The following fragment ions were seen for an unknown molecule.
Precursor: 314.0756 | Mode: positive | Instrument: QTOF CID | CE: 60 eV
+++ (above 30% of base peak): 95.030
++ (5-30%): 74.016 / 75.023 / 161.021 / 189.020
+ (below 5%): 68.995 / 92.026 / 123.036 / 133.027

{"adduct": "[M+H]+", "neutral_mass": "313.0674", "precursor_ion": "C13H11F3N3O3+", "fragments": "161.021 C7H4F3O+, 75.023 C6H3+", "formula": "C13H10F3N3O3", "rdbe": "9", "groups": "amide, benzene ring, pyrimidine, trifluoromethyl", "smiles": "Cc1cc(NC(=O)c2ccc(OC(F)(F)F)cc2)nc(=O)[nH]1"}
